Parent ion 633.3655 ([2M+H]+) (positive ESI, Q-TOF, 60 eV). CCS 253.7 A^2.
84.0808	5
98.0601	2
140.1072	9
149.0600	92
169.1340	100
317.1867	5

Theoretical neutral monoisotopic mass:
316.1787
Identify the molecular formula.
C18H24N2O3
Q: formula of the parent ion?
C36H49N4O6+
Please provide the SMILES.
CCc1cc(C(=O)N2CCC(C(=O)N3CCCC3)C2)ccc1O
What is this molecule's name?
2-ethyl-4-[3-(pyrrolidine-1-carbonyl)pyrrolidine-1-carbonyl]phenol
